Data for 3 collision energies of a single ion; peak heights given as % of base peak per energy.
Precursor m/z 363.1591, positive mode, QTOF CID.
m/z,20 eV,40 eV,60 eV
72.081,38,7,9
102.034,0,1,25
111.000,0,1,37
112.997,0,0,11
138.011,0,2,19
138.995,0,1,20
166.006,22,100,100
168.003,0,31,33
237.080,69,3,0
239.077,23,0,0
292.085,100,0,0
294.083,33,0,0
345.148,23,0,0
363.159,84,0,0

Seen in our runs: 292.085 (C14H15ClN3O2+) tops the low-energy scan, 166.006 (C8H5ClNO+) tops the high-energy scan.
Fragmented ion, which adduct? [M+H]+. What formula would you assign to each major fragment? 345.148 C18H22ClN4O+, 292.085 C14H15ClN3O2+, 237.080 C12H14ClN2O+, 166.006 C8H5ClNO+, 138.995 C7H4ClO+, 138.011 C7H5ClN+, 111.000 C6H4Cl+, 102.034 C7H4N+. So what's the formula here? C18H23ClN4O2. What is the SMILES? CC(C)Cc1noc(CNc2cc(Cl)ccc2C(=O)N2CCCC2)n1.
